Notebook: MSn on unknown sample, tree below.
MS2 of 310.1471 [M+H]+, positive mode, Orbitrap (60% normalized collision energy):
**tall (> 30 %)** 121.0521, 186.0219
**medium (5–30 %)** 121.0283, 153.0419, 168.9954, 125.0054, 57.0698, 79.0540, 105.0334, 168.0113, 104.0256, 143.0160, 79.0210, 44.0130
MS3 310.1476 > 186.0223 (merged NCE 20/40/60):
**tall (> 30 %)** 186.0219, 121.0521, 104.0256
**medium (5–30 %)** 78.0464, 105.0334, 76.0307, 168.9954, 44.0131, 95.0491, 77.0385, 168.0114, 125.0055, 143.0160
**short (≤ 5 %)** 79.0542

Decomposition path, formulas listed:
C16H24NO3S+ -(C9H16)-> C7H8NO3S+
Provide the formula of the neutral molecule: C16H23NO3S. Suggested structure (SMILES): CC(C)(C)NC(=O)c1ccc(S(=O)(=O)C2CCCC2)cc1.
